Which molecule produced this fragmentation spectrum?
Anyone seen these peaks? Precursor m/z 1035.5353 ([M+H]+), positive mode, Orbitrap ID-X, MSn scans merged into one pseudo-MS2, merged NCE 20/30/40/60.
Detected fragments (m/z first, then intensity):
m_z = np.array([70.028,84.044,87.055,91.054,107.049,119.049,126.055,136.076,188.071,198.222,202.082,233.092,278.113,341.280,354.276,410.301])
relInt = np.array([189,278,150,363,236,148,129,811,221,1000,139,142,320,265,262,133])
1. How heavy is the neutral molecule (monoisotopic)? 1034.5284
2. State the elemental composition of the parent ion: C47H75N10O16+
3. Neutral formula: C47H74N10O16
4. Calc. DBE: 16
5. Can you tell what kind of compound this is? Peptidomimetics / Hybrid peptides
6. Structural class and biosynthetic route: Amino acids and Peptides; Oligopeptides; Cyclic peptides
7. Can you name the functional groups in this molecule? carboxylic acid, amide, lactam, phenol, alcohol, benzene ring, long alkyl chain
8. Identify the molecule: Bacillomycin Lc 2
9. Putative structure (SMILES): CC(C)CCCCCCCCCC1CC(=O)NC(CC(N)=O)C(=O)NC(Cc2ccc(O)cc2)C(=O)NC(CC(N)=O)C(=O)NC(CO)C(=O)NC(CCC(=O)O)C(=O)NC(CO)C(=O)NC(C(C)O)C(=O)N1
10. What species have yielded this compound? Bacillus subtilis
